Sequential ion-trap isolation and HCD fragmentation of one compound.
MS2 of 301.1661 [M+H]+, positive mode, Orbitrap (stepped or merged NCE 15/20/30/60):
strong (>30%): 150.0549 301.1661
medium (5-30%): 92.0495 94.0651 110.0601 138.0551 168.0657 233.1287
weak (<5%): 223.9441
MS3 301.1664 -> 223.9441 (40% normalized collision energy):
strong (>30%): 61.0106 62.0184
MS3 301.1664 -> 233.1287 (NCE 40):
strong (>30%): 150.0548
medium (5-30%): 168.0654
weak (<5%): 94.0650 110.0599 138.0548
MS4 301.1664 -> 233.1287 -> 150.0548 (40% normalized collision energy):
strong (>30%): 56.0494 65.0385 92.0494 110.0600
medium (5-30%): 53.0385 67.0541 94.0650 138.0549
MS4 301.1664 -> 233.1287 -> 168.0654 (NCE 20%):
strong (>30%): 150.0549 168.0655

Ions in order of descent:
C16H21N4O2+ -(C3H4N2)-> C13H17N2O2+ -(C5H9N)-> C8H8NO2+
1. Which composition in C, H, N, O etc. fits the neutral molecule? C16H20N4O2
2. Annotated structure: COc1nc(C)ccc1C(=O)N1CCC(n2ccnc2)CC1
